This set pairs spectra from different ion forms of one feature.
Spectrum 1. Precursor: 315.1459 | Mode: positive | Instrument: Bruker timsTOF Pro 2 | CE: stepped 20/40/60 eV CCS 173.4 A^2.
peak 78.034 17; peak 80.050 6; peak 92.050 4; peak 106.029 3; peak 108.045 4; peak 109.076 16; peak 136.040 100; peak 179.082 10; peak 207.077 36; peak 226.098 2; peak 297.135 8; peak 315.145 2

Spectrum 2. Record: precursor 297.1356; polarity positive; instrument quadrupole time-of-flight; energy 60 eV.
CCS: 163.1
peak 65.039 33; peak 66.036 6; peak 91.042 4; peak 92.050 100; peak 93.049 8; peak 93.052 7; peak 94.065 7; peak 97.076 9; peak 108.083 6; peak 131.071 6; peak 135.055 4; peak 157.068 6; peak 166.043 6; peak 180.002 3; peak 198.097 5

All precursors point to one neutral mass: 314.1386 from 315.1459 as [M+H]+, 314.1389 from 297.1356 as [M+H-H2O]+.
Formula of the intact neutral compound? C16H18N4O3
Formula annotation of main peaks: from the [M+H-H2O]+ precursor, 135.055 C7H7N2O+; 94.065 C6H8N+; 92.050 C6H6N+; 91.042 C6H5N+; 66.036 C4H4N+
Structure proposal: COc1ncccc1C(=O)N(C)CC(=O)Nc1cccc(C)n1
